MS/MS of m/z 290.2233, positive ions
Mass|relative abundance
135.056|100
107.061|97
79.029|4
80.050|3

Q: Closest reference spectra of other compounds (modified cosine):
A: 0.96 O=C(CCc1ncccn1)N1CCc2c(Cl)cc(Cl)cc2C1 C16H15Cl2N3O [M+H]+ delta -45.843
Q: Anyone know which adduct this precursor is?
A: [M+H]+
Q: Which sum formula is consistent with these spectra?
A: C17H27N3O
Q: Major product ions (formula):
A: 135.056 C7H7N2O+, 107.061 C6H7N2+, 79.029 C4H3N2+
Q: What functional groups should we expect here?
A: amide; pyrrolidine
Q: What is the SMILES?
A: C(CC)C1(CCC)CCCN1C(=O)CCc1cnccn1
Q: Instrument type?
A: Bruker timsTOF Pro 2
Q: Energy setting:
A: 40 eV
Q: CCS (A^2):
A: 172.3
